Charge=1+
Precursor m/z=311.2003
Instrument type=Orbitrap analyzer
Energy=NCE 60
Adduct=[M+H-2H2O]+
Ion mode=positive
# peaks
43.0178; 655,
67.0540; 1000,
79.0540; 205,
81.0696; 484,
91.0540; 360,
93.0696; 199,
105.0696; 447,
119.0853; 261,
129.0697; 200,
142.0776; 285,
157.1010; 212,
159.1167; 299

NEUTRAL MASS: 346.2144
FORMULA: C21H30O4
FRAGMENTS: 81.0696 C6H9+; 67.0540 C5H7+; 43.0178 C2H3O+
RDBE: 7
CLASS: Steroids and steroid derivatives / Oxosteroids
GROUPS: ketone; alcohol; steroid-type tetracycle
SMILES: C12C(O)CC3(C)C(C(C)=O)=CCC3C1CC=C1CC(O)CC(O)C12C
